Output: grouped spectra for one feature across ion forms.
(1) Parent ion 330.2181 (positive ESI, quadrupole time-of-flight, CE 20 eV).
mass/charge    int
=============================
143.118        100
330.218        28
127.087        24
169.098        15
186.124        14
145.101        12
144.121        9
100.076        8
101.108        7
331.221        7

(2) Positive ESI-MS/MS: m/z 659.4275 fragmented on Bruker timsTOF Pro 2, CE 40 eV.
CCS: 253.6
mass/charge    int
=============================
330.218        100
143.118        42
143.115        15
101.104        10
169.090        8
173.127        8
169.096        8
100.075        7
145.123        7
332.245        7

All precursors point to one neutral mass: 329.2108 from 330.2181 as [M+H]+, 329.2101 from 659.4275 as [2M+H]+.
FORMULA: C19H27N3O2
FRAGMENTS: from the [2M+H]+ precursor, 330.218 C19H28N3O2+; 169.096 C8H13N2O2+; 143.118 C7H15N2O+; 100.075 C5H10NO+
NAME: 4-acetyl-N-{[1-(2-methylphenyl)cyclopropyl]methyl}-1,4-diazepane-1-carboxamide
SMILES: CC(=O)N1CCCN(C(=O)NCC2(c3ccccc3C)CC2)CC1
